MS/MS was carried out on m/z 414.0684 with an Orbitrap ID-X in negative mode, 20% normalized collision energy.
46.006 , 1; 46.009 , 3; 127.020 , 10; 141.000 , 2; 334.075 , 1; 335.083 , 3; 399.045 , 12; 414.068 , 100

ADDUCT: [M-H]-
FORMULA: C18H17N5O3S2
GROUPS: methoxy; aniline nitrogen; sulfonamide; benzene ring
SMILES: CCc1nnc2sc(-c3ccc(OC)c(NS(=O)(=O)c4ccccc4)c3)nn12
NAME: N-[5-(3-ethyl[1,2,4]triazolo[3,4-b][1,3,4]thiadiazol-6-yl)-2-methoxyphenyl]benzenesulfonamide
